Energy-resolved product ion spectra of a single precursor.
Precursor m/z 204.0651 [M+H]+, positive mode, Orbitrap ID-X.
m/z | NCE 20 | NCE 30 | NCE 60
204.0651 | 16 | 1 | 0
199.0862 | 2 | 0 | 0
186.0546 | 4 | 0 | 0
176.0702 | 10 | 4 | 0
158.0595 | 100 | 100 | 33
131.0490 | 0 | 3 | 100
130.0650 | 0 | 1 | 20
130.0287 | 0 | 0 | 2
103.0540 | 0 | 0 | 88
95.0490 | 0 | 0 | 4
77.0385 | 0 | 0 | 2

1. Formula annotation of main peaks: 158.0595 C10H8NO+; 130.0650 C9H8N+
2. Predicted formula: C11H9NO3
3. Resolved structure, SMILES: O=C(O)Cc1cc2ccccc2c(=O)[nH]1
4. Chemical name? 2-(1-oxo-1,2-dihydroisoquinolin-3-yl)acetic acid
